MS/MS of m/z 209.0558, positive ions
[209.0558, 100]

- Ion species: [M+H]+
- Candidate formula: C9H8N2O4
- Unsaturation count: 7
- Instrument: Orbitrap ID-X
- Collision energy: 20% (normalized)
